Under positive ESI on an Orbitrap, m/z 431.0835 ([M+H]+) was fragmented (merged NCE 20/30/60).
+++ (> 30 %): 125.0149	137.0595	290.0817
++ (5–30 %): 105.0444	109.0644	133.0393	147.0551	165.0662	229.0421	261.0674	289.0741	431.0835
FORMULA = C21H19ClN2O4S
NAME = N'-{2-[(3-chlorobenzyl)oxy]-3-methoxybenzylidene}benzenesulfonohydrazide
SMILES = COc1cccc(C=NNS(=O)(=O)c2ccccc2)c1OCc1cccc(Cl)c1
